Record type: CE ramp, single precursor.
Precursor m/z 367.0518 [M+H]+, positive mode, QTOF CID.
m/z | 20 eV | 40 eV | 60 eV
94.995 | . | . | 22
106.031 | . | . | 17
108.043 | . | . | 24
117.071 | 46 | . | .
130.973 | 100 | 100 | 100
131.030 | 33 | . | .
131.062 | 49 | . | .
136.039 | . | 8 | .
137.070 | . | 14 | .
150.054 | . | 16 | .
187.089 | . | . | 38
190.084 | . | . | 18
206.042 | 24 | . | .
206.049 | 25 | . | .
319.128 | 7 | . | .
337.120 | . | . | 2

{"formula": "C16H15ClN2O4S", "smiles": "CN(Cc1ccc(Cl)s1)C(=O)COc1cccc2c1NC(=O)CO2"}
